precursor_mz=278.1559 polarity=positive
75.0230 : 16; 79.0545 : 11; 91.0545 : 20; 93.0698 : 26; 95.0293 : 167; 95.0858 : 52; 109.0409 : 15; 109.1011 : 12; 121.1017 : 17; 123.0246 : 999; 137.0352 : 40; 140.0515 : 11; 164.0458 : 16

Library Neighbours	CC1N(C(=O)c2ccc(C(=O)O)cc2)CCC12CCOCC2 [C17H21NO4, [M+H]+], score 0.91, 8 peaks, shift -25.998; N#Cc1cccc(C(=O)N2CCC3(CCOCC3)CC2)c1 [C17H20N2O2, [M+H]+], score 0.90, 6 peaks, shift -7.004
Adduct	[M+H-H2O]+
Neutral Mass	295.1584
Formula	C16H22FNO3
Smiles	CC(C)(CNC(=O)c1cccc(F)c1)C1(O)CCOCC1
Name	3-fluoro-N-[2-(4-hydroxyoxan-4-yl)-2-methylpropyl]benzamide
Instrument	Bruker timsTOF Pro 2
Collision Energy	40 eV
Ccs	161.5
